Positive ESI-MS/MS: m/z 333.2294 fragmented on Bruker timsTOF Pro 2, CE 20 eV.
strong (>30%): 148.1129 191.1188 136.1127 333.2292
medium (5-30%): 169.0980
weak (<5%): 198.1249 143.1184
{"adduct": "[M+H]+", "neutral_mass": "332.2212", "formula": "C18H28N4O2", "fragments": "198.1249 C9H16N3O2+; 191.1188 C11H15N2O+; 169.0980 C8H13N2O2+; 148.1129 C10H14N+; 136.1127 C9H14N+", "smiles": "CCC(=O)N1CCC(NC(=O)NCc2ccc(C)cc2N(C)C)C1"}
